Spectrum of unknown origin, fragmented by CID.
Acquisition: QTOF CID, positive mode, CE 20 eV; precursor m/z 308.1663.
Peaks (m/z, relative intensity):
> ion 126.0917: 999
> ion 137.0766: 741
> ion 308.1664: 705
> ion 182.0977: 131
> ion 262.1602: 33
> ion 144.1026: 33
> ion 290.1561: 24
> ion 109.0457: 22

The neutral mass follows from [M+H]+ as 308.1663 - 1.0073 = 307.1590 Da.
Mass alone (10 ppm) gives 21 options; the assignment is C17H22FNO3, error +2.1 ppm, RDBE 7.
Product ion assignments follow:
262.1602 C16H21FNO+, loss of formic acid (or H2O + CO) (CH2O2)
182.0977 C10H13FNO+, loss of C7H10O2
144.1026 C7H14NO2+, loss of C10H9FO
137.0766 C9H10F+, loss of C8H13NO3
126.0917 C7H12NO+, loss of C10H11FO2
Confirmed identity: 4-[2-(3-fluorophenyl)-2-methylpropanamido]cyclohexane-1-carboxylic acid, C17H22FNO3, CC(C)(C(=O)NC1CCC(C(=O)O)CC1)c1cccc(F)c1
